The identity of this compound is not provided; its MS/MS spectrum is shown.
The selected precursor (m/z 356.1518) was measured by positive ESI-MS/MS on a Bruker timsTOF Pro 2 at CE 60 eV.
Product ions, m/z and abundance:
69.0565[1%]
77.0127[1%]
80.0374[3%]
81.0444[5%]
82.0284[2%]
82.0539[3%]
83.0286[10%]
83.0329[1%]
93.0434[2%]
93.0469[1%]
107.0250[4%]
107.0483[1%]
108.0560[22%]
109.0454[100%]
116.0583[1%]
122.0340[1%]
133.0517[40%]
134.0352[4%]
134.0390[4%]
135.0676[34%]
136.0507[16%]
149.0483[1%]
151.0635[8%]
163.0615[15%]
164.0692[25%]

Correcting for [M+H]+, the parent compound comes out at 356.1518 - 1.0073 = 355.1445 Da.
Taking C18H18FN5O2 from the 55 candidates at 10 ppm (+0.2 ppm error, RDBE 12).
My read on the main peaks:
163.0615 C7H7N4O+, loss of C11H12FNO
134.0390 C8H5FN+, loss of C10H14N4O2
134.0352 C6H4N3O+, loss of C12H15FN2O
109.0454 C7H6F+, loss of C11H13N5O2; fluorobenzyl
It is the C18H18FN5O2 compound drawn as Cn1ncc2c(=O)n(CC(=O)N(Cc3ccccc3F)C3CC3)cnc21.
